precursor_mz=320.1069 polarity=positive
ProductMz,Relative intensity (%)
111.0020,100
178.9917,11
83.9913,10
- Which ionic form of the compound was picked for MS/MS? [M+H]+
- If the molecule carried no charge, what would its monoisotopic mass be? 319.0991
- Proposed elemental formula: C15H17N3O3S
- MS2 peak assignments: 178.9917 C7H3N2O2S+
- What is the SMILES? O=C(c1cnc2sccn2c1=O)N(CC1CCOC1)C1CC1
- MS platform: Bruker timsTOF Pro 2
- Energy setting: 60 eV
- Collision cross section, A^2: 170.0
